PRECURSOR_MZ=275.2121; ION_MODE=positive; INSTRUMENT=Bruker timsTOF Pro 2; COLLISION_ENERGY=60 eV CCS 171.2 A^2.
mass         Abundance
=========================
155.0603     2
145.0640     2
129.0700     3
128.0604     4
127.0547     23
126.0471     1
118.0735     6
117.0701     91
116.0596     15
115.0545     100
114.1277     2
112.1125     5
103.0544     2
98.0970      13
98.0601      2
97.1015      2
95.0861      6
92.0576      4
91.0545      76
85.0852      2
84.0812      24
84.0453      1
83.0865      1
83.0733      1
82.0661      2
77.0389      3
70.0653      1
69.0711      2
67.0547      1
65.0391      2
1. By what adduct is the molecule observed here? [M+H]+
2. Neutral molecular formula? C17H26N2O
3. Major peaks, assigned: 127.0547 C10H7+; 117.0701 C9H9+; 115.0545 C9H7+; 112.1125 C7H14N+; 98.0970 C6H12N+; 95.0861 C7H11+; 91.0545 C7H7+; 84.0812 C5H10N+
4. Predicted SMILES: CC1CCCN(C(=O)CCC(N)c2ccccc2)C1C
5. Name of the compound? 4-amino-1-(2,3-dimethylpiperidin-1-yl)-4-phenylbutan-1-one
